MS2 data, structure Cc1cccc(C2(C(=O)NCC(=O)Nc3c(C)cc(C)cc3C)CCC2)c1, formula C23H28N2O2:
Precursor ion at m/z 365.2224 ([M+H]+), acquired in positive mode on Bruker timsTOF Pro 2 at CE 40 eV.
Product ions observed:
strong (>30%): 117.0702 [C9H9+] 145.1017 [C11H13+]
medium (5-30%): 105.0703 [C8H9+] 131.0857 [C10H11+] 136.1126 [C9H14N+]
weak (<5%): 115.0546 [C9H7+] 130.0779 [C10H10+] 173.0965 [C12H13O+]
CCS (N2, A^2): 193.6
